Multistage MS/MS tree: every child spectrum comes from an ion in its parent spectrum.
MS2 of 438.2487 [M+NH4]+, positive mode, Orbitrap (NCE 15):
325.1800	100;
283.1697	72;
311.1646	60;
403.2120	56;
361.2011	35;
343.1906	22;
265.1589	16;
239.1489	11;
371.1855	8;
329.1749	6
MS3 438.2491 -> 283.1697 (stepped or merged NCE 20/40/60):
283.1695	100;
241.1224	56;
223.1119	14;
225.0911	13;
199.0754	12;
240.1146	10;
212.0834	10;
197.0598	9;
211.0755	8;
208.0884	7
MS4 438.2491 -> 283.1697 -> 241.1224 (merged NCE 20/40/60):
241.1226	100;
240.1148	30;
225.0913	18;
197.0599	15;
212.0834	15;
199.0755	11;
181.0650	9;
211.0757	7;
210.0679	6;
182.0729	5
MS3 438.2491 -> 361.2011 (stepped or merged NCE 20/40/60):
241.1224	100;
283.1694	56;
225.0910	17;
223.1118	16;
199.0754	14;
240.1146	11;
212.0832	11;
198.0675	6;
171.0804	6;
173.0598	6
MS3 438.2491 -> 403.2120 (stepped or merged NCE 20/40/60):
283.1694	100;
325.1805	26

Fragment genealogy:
C23H36NO7+ -(C4H13NO5)-> C19H23O2+ -(C3H6)-> C16H17O2+
C23H36NO7+ -(C2H7NO2)-> C21H29O5+
C23H36NO7+ -(H5NO)-> C23H31O6+
Neutral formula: C23H32O7
Q: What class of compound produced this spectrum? Lipids and lipid-like molecules > Prenol lipids > Diterpenoids
Propose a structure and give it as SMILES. COC(=O)C1(C)CCC(O)C2(C)c3cc(O)c(C(C)C)cc3C(O)C(OC(C)=O)C12
